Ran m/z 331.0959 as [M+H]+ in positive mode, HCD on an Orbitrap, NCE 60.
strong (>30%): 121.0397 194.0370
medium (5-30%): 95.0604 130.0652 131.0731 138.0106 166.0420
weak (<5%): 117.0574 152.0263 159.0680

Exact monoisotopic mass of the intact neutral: 330.0884. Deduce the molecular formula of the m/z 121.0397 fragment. C6H5N2O+. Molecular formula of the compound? C16H15ClN4O2. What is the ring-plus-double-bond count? 11. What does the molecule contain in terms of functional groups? lactam, urea, benzene ring, pyridine, aryl chloride. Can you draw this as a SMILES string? O=C(Nc1cccnc1)NC1CC(=O)N(c2ccc(Cl)cc2)C1.
